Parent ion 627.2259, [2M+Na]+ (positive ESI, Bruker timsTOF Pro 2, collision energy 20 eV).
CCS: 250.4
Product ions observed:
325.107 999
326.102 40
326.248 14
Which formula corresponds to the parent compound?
C15H15FN4O2
